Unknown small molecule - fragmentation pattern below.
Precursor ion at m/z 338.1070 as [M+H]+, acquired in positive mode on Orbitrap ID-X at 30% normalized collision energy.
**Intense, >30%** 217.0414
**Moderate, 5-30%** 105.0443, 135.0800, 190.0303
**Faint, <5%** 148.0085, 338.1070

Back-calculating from [M+H]+, 338.1070 - 1.0073 yields a neutral mass of 337.0997 Da.
Mass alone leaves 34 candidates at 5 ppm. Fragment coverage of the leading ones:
C17H15N5OS 0.0 ppm, 100%
C16H17ClFN3O2 +1.2 ppm, 100%
C15H17FN3O3P +1.7 ppm, 100%
C14H13F2N5O3 +3.2 ppm, 100%
Equal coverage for C17H15N5OS and C14H13F2N5O3 in the MS/MS; the formula we report is C17H15N5OS (0.0 ppm, RDBE 13).
Diagnostic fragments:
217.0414 C9H7N5S+, loss of C8H9O
135.0800 C9H11O+, loss of C8H5N5S
Final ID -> Cc1cccc(C)c1OCc1nn2c(-c3ccccn3)nnc2s1 | C17H15N5OS
